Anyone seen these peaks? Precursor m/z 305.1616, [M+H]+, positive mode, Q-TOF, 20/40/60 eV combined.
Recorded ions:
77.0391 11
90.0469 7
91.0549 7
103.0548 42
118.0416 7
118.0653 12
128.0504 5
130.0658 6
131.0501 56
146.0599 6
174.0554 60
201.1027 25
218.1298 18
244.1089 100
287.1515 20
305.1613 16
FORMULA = C15H20N4O3
RDBE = 8
GROUPS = alcohol; urea; benzene ring
SMILES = CCc1noc(-c2ccc(CCNC(=O)NCCO)cc2)n1
